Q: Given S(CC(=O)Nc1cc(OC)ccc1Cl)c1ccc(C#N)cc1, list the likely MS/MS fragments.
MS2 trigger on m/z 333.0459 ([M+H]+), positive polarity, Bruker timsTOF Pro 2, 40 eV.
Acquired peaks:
**High (> 30 %)** 148.022; 158.037
**Mid (5–30 %)** 123.068; 104.050; 122.061; 164.071
**Low (≤ 5 %)** 95.049; 121.011; 170.037; 136.076; 108.045; 94.066
CCS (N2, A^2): 177.9
